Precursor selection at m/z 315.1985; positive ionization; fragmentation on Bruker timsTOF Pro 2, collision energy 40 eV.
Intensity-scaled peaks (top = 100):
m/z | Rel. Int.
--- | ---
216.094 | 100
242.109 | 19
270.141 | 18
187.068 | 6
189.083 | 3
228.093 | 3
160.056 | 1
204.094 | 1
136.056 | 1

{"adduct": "[M+H]+", "formula": "C18H23FN4", "smiles": "CCNC1CCN(c2nnc(-c3cccc(F)c3)cc2C)CC1"}
